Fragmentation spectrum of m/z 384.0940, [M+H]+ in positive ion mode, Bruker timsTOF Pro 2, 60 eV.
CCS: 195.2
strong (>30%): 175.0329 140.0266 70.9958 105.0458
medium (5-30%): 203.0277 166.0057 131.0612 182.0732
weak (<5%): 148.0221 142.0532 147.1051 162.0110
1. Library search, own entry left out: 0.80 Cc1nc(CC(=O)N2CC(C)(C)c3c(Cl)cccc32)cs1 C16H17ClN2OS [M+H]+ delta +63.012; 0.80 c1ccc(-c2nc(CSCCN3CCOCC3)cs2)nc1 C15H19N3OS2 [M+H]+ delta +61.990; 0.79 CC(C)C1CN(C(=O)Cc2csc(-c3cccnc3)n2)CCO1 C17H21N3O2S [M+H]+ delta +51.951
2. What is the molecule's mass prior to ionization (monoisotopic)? 383.0859
3. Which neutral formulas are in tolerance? C20H18ClN3OS (+2.1 ppm), C17H14ClN7O2 (-7.9 ppm), C19H17ClF3NO2 (-8.5 ppm), C20H15F2N3OS (-9.6 ppm); 151 CHNOPSFCl formulas within 10 ppm
4. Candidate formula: C20H18ClN3OS
5. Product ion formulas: 203.0277 C10H7N2OS+, 182.0732 C10H13ClN+, 175.0329 C9H7N2S+, 166.0057 C8H5ClNO+, 147.1051 C10H13N+, 140.0266 C7H7ClN+
6. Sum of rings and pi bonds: 13
7. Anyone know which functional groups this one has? amide, benzene ring, pyridine, thiazole, aryl chloride
8. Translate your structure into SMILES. O=C(Cc1csc(-c2cccnc2)n1)N1CCCCc2cc(Cl)ccc21
